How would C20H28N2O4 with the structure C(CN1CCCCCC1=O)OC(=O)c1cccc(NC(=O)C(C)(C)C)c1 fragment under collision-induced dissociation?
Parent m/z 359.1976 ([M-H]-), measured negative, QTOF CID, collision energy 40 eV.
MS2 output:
```text
* m/z:100.078 | I:3
* m/z:118.030 | I:3
* m/z:162.020 | I:5
* m/z:175.100 | I:12
* m/z:176.108 | I:100
* m/z:220.098 | I:71
* m/z:359.198 | I:59
```
